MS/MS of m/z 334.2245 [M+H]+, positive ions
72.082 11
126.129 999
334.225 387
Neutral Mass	333.2165
Candidate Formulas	C17H27N5O2 (+2.2 ppm), C14H28F5N3 (-9.3 ppm), C15H26F3N5 (+9.6 ppm), C22H27N3 (-9.8 ppm); 13 CHNOPSFCl formulas within 10 ppm
Formula	C17H27N5O2
Smiles	CC(C(=O)N1CCN(c2ccc(=O)[nH]n2)CC1)N1CCCCCC1
Instrument	Bruker timsTOF Pro 2
Collision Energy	20/40/60 eV combined
Ccs	181.8
